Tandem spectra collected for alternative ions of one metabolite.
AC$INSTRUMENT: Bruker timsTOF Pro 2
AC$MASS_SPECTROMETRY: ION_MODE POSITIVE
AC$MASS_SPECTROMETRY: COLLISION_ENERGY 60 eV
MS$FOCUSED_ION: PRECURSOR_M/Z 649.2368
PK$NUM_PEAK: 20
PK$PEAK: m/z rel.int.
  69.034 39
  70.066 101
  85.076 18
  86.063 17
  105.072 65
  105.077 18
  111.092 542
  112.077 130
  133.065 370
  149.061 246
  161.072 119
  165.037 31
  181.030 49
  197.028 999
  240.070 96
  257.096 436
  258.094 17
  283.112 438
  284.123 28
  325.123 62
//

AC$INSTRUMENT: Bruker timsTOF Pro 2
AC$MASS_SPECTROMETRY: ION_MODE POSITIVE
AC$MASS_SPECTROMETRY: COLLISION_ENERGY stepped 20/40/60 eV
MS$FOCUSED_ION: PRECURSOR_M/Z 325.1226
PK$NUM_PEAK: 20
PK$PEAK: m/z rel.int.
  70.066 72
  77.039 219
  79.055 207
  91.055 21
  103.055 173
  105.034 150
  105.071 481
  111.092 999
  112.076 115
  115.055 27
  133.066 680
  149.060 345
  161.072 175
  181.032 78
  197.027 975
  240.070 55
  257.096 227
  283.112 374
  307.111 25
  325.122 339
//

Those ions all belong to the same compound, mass 324.1148 from 649.2368 as [2M+H]+; 324.1153 from 325.1226 as [M+H]+.
- Which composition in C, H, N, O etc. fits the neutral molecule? C15H20N2O4S
- Fragmentation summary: from the [M+H]+ precursor, 283.112 C13H19N2O3S+, 197.027 C9H9O3S+, 133.066 C9H9O+, 111.092 C6H11N2+, 105.071 C8H9+
- Please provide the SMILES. CC1CC(=O)NCCN1S(=O)(=O)c1ccc2c(c1)CCCO2
- Name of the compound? 1-(3,4-dihydro-2H-1-benzopyran-6-sulfonyl)-7-methyl-1,4-diazepan-5-one
